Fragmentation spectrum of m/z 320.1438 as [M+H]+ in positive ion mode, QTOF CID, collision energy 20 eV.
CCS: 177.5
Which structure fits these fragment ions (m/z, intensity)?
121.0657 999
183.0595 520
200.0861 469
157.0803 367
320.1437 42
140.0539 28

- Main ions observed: 200.0861 C8H14N3OS+, 183.0595 C8H11N2OS+, 121.0657 C8H9O+
- Deduce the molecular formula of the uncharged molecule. C16H21N3O2S
- Top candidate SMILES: C1CCC(NC(=O)NCCc2csc(CC)n2)c2ccoc21
